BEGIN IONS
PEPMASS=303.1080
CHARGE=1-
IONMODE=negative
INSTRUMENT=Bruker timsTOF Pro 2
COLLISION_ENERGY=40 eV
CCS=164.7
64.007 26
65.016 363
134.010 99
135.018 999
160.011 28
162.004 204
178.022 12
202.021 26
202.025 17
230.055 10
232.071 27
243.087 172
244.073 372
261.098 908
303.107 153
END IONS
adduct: [M-H]-
formula: C12H15F3N4O2
smiles: CC(=O)NCC1CCCN1C(=O)c1cc(C(F)(F)F)n[nH]1
